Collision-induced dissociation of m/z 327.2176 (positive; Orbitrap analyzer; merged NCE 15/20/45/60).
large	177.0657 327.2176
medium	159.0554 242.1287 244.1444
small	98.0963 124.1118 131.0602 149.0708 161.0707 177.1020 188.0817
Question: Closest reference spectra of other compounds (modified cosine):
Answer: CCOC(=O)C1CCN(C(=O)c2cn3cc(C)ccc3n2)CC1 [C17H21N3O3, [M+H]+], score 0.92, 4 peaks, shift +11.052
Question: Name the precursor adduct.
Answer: [M+H]+
Question: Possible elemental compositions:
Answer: C9H24F2N10O (+0.2 ppm), C19H26N4O (-1.0 ppm), C11H28ClFN8 (-1.9 ppm), C12H23FN10 (+3.7 ppm); 11 CHNOPSFCl formulas within 5 ppm
Question: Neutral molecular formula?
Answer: C19H26N4O
Question: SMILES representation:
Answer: Cc1ccn2cc(C(=O)N3CCC(N4CCCCC4)CC3)nc2c1
